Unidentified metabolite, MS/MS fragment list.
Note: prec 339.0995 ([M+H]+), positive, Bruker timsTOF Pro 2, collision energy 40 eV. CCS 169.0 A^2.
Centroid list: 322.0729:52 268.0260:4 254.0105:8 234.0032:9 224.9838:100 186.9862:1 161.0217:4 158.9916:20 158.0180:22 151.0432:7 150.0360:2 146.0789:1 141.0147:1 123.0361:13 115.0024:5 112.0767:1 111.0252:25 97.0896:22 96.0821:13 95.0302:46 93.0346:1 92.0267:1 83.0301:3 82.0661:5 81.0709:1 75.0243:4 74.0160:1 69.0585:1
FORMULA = C13H17F3N2O3S
GROUPS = primary amine; sulfonamide; benzene ring; piperidine; trifluoromethyl
NAME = 1-{1-[2-(trifluoromethoxy)benzenesulfonyl]piperidin-4-yl}methanamine
SMILES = NCC1CCN(S(=O)(=O)c2ccccc2OC(F)(F)F)CC1
